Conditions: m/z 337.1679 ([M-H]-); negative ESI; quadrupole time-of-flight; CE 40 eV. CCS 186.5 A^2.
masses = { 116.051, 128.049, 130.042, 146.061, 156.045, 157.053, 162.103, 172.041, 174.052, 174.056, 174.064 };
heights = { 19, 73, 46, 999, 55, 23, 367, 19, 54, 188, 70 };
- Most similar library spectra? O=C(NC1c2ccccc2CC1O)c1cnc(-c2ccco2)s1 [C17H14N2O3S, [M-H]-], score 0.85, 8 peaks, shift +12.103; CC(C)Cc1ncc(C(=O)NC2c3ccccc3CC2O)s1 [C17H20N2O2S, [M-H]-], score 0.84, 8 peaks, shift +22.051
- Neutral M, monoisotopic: 338.1743
- Candidate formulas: C10H24FN8O2P (+2.3 ppm), C19H22N4O2 (+2.7 ppm), C14H23ClN8 (+5.2 ppm), C12H19FN10O (+7.2 ppm); 38 CHNOPSFCl formulas within 10 ppm
- Formula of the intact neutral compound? C19H22N4O2
- Proposed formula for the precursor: C19H21N4O2-
- Substructure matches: alcohol, urea, benzene ring, pyridine, pyrrolidine
- Translate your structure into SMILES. O=C(Nc1cccnc1N1CCCC1)NC1c2ccccc2CC1O
